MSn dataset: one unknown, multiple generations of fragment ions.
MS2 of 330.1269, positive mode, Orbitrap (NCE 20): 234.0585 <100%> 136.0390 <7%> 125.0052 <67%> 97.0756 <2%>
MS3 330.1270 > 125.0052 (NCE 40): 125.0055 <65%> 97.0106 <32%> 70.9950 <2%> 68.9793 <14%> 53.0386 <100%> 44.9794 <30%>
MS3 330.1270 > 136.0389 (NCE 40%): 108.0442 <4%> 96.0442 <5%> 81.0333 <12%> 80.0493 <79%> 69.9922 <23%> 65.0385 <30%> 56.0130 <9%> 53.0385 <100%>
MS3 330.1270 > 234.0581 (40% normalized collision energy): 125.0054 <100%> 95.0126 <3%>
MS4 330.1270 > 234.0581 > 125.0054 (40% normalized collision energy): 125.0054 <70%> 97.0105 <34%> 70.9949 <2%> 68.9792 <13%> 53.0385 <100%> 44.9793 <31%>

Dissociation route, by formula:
C17H20N3O2S+ -(C11H15N3O)-> C6H5OS+
C17H20N3O2S+ -(C10H14N2S)-> C7H6NO2+
C17H20N3O2S+ -(C5H8N2)-> C12H12NO2S+ -(C6H7NO)-> C6H5OS+
ADDUCT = [M+H]+
FORMULA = C17H19N3O2S
SMILES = s1cc(C)cc1C(=O)NCC(c1ccco1)n1nc(C)cc1C
